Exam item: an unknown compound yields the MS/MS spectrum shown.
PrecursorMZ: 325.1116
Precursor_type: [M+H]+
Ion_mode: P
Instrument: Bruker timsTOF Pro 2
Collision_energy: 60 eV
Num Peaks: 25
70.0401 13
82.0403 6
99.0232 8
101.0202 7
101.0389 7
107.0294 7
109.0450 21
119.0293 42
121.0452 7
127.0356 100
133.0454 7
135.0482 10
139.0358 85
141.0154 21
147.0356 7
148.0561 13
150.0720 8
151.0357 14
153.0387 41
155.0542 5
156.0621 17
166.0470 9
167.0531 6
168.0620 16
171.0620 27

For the [M+H]+ case the neutral comes to 325.1116 - 1.0073 = 324.1043 Da.
Formula: C14H14F2N4O3, +2.9 ppm, RDBE 9 (one of 62 candidates at 10 ppm).
Top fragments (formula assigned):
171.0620 C9H9F2O+, loss of C5H6N4O2
168.0620 C9H8F2N+, loss of C5H7N3O3
156.0621 C8H8F2N+, loss of C6H7N3O3
151.0357 C9H5F2+, loss of C5H10N4O3
148.0561 C9H7FN+, loss of C5H8FN3O3
139.0358 C8H5F2+, loss of C6H10N4O3
119.0293 C8H4F+, loss of C6H11FN4O3
109.0450 C7H6F+, loss of C7H9FN4O3; fluorobenzyl
70.0401 C2H4N3+, loss of C12H11F2NO3
Give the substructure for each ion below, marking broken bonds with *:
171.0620 *C(=O)C(*)(C)c1cc(F)ccc1F
156.0621 *NC(*)(C)c1cc(F)ccc1F
139.0358 *C(*)(C)c1cc(F)ccc1F
70.0401 *n1cncn1
Structure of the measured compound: methyl 2-(2,5-difluorophenyl)-2-[2-(1H-1,2,4-triazol-1-yl)acetamido]propanoate, C14H14F2N4O3, O=C(OC)C(C)(NC(=O)Cn1cncn1)c1cc(F)ccc1F.
